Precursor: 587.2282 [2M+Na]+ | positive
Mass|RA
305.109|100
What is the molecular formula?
C11H17F3N2O3
Which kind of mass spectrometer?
Bruker timsTOF Pro 2
CE:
40 eV
Collision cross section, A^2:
219.2
